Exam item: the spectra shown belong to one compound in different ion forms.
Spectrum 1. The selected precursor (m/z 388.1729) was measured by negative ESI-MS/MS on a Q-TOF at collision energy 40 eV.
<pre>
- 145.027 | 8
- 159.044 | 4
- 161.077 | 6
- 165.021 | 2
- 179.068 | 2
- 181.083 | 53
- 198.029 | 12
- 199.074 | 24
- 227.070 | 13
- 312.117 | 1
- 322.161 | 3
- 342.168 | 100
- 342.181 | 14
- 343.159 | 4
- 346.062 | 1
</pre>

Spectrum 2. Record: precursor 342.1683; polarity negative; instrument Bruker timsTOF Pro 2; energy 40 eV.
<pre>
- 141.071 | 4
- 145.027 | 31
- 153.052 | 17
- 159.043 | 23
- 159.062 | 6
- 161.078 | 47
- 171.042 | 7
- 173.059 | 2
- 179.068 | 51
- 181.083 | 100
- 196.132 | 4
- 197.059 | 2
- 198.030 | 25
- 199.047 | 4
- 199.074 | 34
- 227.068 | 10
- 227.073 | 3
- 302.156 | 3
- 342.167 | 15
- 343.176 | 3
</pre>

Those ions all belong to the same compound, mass 343.1747 from 388.1729 as [M+HCOO]-, 343.1756 from 342.1683 as [M-H]-.
Formula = C18H24F3NO2
Fragments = from the [M-H]- precursor, 199.074 C11H10F3-, 181.083 C11H11F2-, 179.068 C11H9F2-, 161.078 C11H10F-, 145.027 C7H4F3-
Smiles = CCC(Cc1ccc(C(F)(F)F)cc1)C(=O)NCC1CCCOC1
